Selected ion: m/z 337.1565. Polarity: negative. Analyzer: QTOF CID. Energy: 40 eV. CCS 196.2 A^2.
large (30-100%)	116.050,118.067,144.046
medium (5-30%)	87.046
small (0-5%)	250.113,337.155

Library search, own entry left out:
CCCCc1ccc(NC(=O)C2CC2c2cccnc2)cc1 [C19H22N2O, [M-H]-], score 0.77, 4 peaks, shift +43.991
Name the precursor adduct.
[M-H]-
Mass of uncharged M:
338.1630
Formulas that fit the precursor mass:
C13H22N8OS (+0.1 ppm), C20H22N2O3 (+2.2 ppm), C8H22F4N8S (+4.0 ppm), C20H25ClF2 (+7.4 ppm), C18H21F3N2O (+9.4 ppm); 45 CHNOPSFCl formulas within 10 ppm
Provide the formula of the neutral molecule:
C20H22N2O3
Label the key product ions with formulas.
250.113 C16H14N2O-; 144.046 C9H6NO-; 118.067 C8H8N-; 116.050 C8H6N-; 87.046 C4H7O2-
Can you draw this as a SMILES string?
CCOC(=O)CCc1ccc(NC(=O)C2CC2c2cccnc2)cc1
